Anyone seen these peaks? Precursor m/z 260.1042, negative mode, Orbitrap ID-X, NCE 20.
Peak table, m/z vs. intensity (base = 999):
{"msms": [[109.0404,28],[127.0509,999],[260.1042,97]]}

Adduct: [M-H]-
Formula: C13H15N3O3
Smiles: O=C1CCC(NC(=O)CCc2cccnc2)C(=O)N1
